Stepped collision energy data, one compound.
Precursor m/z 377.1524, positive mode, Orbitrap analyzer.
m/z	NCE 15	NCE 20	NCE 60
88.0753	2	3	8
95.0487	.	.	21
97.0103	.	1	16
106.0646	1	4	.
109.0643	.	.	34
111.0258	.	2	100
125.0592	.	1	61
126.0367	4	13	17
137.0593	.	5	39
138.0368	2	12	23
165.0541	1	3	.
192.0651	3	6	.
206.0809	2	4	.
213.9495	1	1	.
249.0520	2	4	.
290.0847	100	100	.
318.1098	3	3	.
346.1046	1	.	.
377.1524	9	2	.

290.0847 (C15H16NO3S+) rules the low-energy spectrum, and 111.0258 (C6H7S+) rules the high-energy one.
1. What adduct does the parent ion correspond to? [M+H]+
2. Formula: C19H24N2O4S
3. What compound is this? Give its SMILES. COc1cccc(OCC(=O)NCC(c2cccs2)N2CCOCC2)c1
